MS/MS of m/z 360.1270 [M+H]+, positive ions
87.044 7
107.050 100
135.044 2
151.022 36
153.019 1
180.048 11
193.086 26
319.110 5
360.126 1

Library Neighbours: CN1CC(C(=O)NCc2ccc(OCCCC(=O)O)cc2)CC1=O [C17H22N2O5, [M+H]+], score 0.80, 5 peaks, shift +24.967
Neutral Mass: 359.1191
Formula: C19H21NO4S
Precursor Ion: C19H22NO4S+
Smiles: C(CCC(=O)O)Oc1ccc(CNC(=O)c2cc3c(s2)CCC3)cc1
Name: 4-{4-[({4H,5H,6H-cyclopenta[b]thiophen-2-yl}formamido)methyl]phenoxy}butanoic acid
Instrument: Bruker timsTOF Pro 2
Collision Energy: 20 eV
Ccs: 187.8
